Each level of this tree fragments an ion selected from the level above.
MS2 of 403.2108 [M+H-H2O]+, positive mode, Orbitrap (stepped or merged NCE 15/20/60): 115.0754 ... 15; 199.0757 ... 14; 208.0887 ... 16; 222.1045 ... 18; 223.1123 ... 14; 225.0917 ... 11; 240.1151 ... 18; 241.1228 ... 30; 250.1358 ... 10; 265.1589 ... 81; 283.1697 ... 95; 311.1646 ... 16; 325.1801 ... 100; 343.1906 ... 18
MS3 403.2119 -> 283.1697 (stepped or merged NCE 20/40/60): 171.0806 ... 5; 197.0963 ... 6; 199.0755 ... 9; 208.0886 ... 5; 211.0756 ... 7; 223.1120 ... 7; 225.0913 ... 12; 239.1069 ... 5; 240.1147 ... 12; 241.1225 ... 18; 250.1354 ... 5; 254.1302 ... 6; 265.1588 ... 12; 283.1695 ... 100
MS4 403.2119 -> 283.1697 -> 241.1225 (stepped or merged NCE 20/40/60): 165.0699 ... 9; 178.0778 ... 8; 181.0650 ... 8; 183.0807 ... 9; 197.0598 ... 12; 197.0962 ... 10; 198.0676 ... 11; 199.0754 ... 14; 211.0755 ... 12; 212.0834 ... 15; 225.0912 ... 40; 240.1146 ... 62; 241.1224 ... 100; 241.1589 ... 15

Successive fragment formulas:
C23H31O6+ -(C4H8O4)-> C19H23O2+ -(C3H6)-> C16H17O2+
formula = C23H32O7
smiles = OC1CCC(C)(C(=O)OC)C2C(OC(C)=O)C(O)c3cc(C(C)C)cc(O)c3C12C
